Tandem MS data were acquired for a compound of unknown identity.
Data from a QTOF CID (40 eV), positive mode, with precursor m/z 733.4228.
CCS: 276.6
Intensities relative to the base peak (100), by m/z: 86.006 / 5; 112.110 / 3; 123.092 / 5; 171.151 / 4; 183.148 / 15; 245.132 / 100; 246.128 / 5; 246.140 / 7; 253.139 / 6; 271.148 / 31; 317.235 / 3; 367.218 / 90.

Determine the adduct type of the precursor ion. [2M+H]+
Give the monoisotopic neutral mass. 366.2089
Precursor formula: C36H61N8O4S2+
What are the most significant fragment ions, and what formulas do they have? 245.132 C11H21N2O2S+, 183.148 C10H19N2O+, 123.092 C7H11N2+, 86.006 C3H4NS+
Annotation, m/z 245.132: C11H21N2O2S+
What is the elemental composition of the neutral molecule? C18H30N4O2S
IHD? 6
Q: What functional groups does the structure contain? amide; tertiary amine; piperidine; pyrazole
Predicted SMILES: CCn1cc(C2CS(=O)CCN2CC(=O)N2C(C)CCCC2C)cn1
Q: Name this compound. 4-[2-(2,6-dimethylpiperidin-1-yl)-2-oxoethyl]-3-(1-ethyl-1H-pyrazol-4-yl)-1lambda4-thiomorpholin-1-one
